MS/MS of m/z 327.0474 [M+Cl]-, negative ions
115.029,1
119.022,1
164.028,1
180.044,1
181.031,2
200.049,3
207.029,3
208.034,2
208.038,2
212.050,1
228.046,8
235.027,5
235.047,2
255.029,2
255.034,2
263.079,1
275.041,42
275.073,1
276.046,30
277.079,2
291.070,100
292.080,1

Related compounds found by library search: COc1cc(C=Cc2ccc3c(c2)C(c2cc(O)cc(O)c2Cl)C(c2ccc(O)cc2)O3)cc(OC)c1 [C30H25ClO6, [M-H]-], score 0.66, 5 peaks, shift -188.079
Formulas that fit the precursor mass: C14H14FN2O2P (+1.0 ppm), C7H18ClFN4O3S (+2.7 ppm), C13H10F2N4O2 (+2.8 ppm), C12H15ClF2N2O2 (-3.5 ppm), C10H14F2N4O2S (-8.7 ppm); 46 CHNOPSFCl formulas within 10 ppm
Which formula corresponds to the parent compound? C13H10F2N4O2
Top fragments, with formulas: 291.070 C13H9F2N4O2-, 276.046 C12H6F2N4O2-, 235.027 C12H3N4O2-
Unsaturation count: 10
Which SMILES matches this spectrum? Cn1c(=O)oc2cc(Nc3cc(C(F)F)ncn3)ccc21
Instrument: Bruker timsTOF Pro 2
CE: 20/40/60 eV combined
Collision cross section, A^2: 231.9
